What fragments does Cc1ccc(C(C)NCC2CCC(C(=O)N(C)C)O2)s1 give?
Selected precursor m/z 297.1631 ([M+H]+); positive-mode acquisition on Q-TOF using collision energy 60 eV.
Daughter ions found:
{72.045;6.3 79.055;9.9 81.071;10.6 85.011;6.9 91.055;46.1 97.011;100.0 110.019;18.5 125.042;79.7}
Ion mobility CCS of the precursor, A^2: 168.8
